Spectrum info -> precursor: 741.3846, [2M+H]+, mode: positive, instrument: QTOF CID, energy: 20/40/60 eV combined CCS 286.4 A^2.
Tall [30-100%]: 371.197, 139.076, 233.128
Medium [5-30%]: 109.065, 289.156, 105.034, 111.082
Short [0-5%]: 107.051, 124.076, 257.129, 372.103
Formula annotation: C21H26N2O4
What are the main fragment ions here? 371.197 C21H27N2O4+, 233.128 C13H17N2O2+, 139.076 C8H11O2+
Deduced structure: COCC(NC(=O)C1CCN(C(=O)c2ccccc2)CC1)c1ccc(C)o1
Common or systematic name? 1-benzoyl-N-[2-methoxy-1-(5-methylfuran-2-yl)ethyl]piperidine-4-carboxamide
